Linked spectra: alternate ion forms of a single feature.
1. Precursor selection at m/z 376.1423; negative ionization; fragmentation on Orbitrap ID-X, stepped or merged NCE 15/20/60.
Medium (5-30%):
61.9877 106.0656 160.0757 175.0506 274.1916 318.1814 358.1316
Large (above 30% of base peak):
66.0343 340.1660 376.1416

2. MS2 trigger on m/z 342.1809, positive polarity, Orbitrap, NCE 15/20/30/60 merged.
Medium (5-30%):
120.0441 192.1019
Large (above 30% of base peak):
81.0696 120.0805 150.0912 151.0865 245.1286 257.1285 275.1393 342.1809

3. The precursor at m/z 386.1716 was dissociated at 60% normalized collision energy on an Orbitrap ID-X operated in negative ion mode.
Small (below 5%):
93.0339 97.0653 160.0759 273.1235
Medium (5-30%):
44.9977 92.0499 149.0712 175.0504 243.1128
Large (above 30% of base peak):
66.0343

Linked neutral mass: 341.1729 from 376.1423 as [M+Cl]-, 341.1736 from 342.1809 as [M+H]+, 341.1734 from 386.1716 as [M+HCOO]-
formula: C19H23N3O3
fragments: from the [M+HCOO]- precursor, 243.1128 C14H15N2O2-; 175.0504 C9H7N2O2-; 149.0712 C8H9N2O-; 92.0499 C6H6N-; 66.0343 C4H4N-
smiles: CNC(=O)c1cccc(NC(=O)CC2(n3cccc3)CCOCC2)c1
name: N-methyl-3-({[4-(1H-pyrrol-1-yl)tetrahydro-2H-pyran-4-yl]acetyl}amino)benzamide
